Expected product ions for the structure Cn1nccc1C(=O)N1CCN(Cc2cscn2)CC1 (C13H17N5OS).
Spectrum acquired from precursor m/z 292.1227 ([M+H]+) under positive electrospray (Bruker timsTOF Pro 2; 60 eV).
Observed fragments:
**tall (> 30 %)** 98.0070 [C4H4NS+]; 109.0405 [C5H5N2O+]
**medium (5–30 %)** 70.9962
**short (≤ 5 %)** 83.0612 [C4H7N2+]; 84.0697 [C4H8N2+]; 151.0337 [C7H7N2S+]
